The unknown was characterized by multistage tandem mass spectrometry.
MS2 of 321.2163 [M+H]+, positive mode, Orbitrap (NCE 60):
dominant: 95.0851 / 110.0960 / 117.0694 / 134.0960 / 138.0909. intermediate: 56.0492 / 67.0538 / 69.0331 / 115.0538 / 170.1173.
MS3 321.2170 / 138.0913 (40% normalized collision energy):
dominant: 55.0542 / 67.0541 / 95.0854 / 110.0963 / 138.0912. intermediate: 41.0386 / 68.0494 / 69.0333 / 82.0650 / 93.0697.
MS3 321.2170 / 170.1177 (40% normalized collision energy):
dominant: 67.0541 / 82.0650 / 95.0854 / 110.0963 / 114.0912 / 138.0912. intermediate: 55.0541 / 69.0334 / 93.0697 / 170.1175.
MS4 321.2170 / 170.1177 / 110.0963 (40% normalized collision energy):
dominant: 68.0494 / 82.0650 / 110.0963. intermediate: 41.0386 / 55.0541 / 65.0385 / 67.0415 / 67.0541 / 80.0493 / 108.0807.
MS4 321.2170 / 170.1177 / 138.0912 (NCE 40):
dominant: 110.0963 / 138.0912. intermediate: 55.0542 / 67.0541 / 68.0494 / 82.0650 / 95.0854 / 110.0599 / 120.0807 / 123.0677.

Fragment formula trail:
C18H29N2O3+, minus C10H17NO2 gives C8H12NO+
C18H29N2O3+, minus C9H13NO gives C9H16NO2+, minus C2H4O2 gives C7H12N+
C18H29N2O3+, minus C9H13NO gives C9H16NO2+, minus CH4O gives C8H12NO+
What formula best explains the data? C18H28N2O3
Which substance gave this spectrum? Dap-NE
Report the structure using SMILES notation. C(C)(NC(=O)C(C)C(OC)C1CCCN1)C(O)c1ccccc1
